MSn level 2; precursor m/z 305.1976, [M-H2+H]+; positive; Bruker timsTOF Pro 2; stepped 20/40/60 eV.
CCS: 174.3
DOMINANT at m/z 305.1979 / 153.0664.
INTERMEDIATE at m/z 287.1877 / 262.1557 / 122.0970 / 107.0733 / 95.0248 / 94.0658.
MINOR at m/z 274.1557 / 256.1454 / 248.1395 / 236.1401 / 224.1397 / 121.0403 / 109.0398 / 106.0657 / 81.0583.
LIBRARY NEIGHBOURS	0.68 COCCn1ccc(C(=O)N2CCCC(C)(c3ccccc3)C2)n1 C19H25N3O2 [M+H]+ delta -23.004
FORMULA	C16H26N4O2
NEUTRAL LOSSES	H2O (water) to 287.1877, CH5N (methylamine) to 274.1557
SMILES	CN1CCC2(CCCN(C(=O)c3ccn(CCOC)n3)C2)C1
